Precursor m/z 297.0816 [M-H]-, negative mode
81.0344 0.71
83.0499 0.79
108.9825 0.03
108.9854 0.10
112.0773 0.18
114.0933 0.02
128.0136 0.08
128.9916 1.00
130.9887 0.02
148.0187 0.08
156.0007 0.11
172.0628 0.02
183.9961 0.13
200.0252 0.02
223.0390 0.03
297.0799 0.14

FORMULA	C14H16ClFN2O2
SMILES	CN1C(=O)CCCC1C(=O)NCc1ccc(Cl)c(F)c1
INSTRUMENT	Bruker timsTOF Pro 2
COLLISION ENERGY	40 eV
CCS	169.4
